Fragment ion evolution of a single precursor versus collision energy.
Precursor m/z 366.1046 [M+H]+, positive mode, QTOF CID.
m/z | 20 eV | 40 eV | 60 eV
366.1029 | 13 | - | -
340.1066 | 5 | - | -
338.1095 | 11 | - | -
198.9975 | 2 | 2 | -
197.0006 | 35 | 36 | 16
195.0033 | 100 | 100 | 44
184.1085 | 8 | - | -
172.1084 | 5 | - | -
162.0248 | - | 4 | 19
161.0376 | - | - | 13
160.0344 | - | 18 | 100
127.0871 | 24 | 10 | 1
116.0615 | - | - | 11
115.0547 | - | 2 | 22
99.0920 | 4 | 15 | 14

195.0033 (C10H8ClS+) is most intense at low collision energy but is overtaken by 160.0344 (C10H8S+) at high collision energy.
1. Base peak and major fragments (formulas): 338.1095 C16H21ClN3OS+, 195.0033 C10H8ClS+, 160.0344 C10H8S+, 127.0871 C6H11N2O+, 99.0920 C5H11N2+
2. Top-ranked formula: C17H20ClN3O2S
3. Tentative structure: Cc1c(CNC(=O)CN2CCN(C)C(=O)C2)sc2ccc(Cl)cc12
